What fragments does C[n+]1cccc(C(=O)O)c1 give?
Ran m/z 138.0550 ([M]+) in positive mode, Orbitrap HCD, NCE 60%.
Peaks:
{"productMz": [41.0386,42.0338,51.0228,53.0385,65.0384,66.0337,66.0463,67.0415,67.0541,78.0337,79.0415,80.0493,86.0035,92.0494,93.0572,94.0650,96.0443,110.0599,138.0551],
 "rel": [47,99,67,302,477,27,30,33,157,192,192,37,50,427,249,999,414,858,239],
 "assignment": ["","","","","","","","","","C5H4N+","C5H5N+","C5H6N+","","C6H6N+","C6H7N+","C6H8N+","C5H6NO+","C6H8NO+","C7H8NO2+"]}
